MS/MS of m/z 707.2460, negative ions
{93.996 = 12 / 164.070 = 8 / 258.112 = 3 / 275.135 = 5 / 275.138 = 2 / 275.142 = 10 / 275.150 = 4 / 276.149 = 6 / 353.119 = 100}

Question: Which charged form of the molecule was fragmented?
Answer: [2M-H]-
Question: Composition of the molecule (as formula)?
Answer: C16H22N2O5S
Question: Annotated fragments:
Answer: 275.142 C15H19N2O3-; 164.070 C9H10NO2-; 93.996 CH4NO2S-
Question: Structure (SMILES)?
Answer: COC(=O)c1cccc(NC(=O)C2CCN(S(C)(=O)=O)CC2)c1C
Question: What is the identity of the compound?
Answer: methyl 3-(1-methanesulfonylpiperidine-4-amido)-2-methylbenzoate
Question: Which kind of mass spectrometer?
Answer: Bruker timsTOF Pro 2
Question: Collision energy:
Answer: 20/40/60 eV combined
Question: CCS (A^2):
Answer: 259.3
